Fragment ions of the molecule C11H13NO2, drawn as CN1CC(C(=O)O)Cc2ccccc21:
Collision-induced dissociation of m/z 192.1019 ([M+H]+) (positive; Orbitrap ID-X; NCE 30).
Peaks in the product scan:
118.0651 43 C8H8N+
120.0808 47 C8H10N+
131.0730 61 C9H9N+
146.0965 999 C10H12N+
174.0915 133 C11H12NO+
177.0786 46 C10H11NO2+
192.1019 92 C11H14NO2+
